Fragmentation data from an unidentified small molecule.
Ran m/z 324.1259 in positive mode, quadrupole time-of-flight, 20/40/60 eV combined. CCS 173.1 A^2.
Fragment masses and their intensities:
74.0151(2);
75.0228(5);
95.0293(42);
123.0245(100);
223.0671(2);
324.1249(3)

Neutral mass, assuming [M+H]+: 324.1259 - 1.0073 = 323.1186 Da.
45 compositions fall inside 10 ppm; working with C17H14FN5O (+1.2 ppm; RDBE 13).
MS2 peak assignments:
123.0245 C7H4FO+, loss of C10H11N5
95.0293 C6H4F+, loss of C11H11N5O
75.0228 C6H3+, loss of C11H12FN5O
Verdict: O=C(Nc1ccccc1-c1nnnn1C1CC1)c1ccc(F)cc1 (formula C17H14FN5O).
